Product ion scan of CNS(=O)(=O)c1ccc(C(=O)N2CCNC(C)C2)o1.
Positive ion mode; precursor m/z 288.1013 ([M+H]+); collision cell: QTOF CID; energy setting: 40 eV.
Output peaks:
Strong (over 30%):
68.049 [C4H6N+], 96.045 [C5H6NO+], 124.040 [C6H6NO2+], 188.002 [C6H6NO4S+]
Medium (5 to 30%):
78.001 [CH4NOS+], 95.012 [C5H3O2+], 111.006, 231.046 [C8H11N2O4S+]
